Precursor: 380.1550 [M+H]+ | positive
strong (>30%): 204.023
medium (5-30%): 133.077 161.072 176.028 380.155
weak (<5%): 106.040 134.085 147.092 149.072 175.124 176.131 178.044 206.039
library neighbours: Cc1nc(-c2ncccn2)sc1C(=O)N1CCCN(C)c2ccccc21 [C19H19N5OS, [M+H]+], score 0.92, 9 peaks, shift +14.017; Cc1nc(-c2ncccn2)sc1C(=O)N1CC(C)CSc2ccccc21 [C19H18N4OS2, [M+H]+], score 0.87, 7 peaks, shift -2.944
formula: C20H21N5OS
fragments: 204.023 C9H6N3OS+; 176.131 C11H16N2+; 176.028 C8H6N3S+; 161.072 C9H9N2O+; 133.077 C8H9N2+
smiles: Cc1nc(-c2ncccn2)sc1C(=O)N1CC(C)CN(C)c2ccccc21
instrument: Bruker timsTOF Pro 2
collision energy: 40 eV
ccs: 186.8
